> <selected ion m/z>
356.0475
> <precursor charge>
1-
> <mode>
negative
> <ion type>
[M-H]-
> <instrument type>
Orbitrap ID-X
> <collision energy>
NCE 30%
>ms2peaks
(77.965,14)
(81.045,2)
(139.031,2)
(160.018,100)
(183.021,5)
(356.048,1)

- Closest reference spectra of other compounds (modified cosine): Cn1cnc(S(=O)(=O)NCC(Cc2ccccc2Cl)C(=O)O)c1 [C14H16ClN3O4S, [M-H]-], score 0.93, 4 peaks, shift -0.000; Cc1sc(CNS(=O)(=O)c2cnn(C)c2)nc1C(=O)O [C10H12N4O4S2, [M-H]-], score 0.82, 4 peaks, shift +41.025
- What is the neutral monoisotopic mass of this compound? 357.0550
- Formula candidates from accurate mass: C20H8FN3O3 (-0.5 ppm), C14H16ClN3O4S (-0.6 ppm), C10H15NO13 (+1.2 ppm), C16H17Cl2NO4 (+3.7 ppm), C13H5F2N9O2 (+3.8 ppm); 67 CHNOPSFCl formulas within 5 ppm
- what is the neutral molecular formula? C14H16ClN3O4S
- Annotate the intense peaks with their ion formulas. 183.021 C9H8ClO2-; 160.018 C4H6N3O2S-; 77.965 NO2S-
- Total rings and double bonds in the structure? 8
- Identify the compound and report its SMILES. Cn1cc(S(=O)(=O)NCC(Cc2cccc(Cl)c2)C(=O)O)cn1
